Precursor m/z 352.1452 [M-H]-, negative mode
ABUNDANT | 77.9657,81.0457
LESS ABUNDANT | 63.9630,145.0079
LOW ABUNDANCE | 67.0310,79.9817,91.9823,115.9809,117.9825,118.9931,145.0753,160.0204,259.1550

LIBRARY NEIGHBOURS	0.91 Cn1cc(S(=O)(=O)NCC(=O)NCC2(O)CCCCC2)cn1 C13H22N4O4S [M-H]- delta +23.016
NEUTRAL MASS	353.1522
FORMULA	C15H23N5O3S
FRAGMENTS	145.0079 C4H5N2O2S-, 81.0457 C4H5N2-, 77.9657 NO2S-, 63.9630 O2S-
SMILES	Cc1nn(C)c(C)c1C1OCCC1CNS(=O)(=O)c1cnn(C)c1
INSTRUMENT	Bruker timsTOF Pro 2
COLLISION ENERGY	60 eV
CCS	185.6
